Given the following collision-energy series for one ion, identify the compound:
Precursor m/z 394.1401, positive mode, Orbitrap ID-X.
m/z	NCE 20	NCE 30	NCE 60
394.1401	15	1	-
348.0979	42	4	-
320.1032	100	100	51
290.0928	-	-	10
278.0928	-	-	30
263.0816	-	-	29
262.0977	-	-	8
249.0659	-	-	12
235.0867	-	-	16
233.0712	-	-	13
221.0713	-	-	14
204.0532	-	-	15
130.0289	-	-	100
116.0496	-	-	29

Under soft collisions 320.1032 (C18H14N3O3+) leads; under hard collisions 130.0289 (C8H4NO+) leads.
{"adduct": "[M+H]+", "fragments": "348.0979 C19H14N3O4+; 320.1032 C18H14N3O3+; 290.0928 C17H12N3O2+; 278.0928 C16H12N3O2+; 263.0816 C16H11N2O2+; 249.0659 C15H9N2O2+; 235.0867 C15H11N2O+; 233.0712 C15H9N2O+", "formula": "C21H19N3O5", "smiles": "CCOC(=O)Cn1nc(-c2ccc3c(c2)N(C)C(=O)CO3)c2ccccc2c1=O", "name": "ethyl (4-(4-methyl-3-oxo-3,4-dihydro-2H-1,4-benzoxazin-6-yl)-1-oxo-2(1H)-phthalazinyl)acetate"}
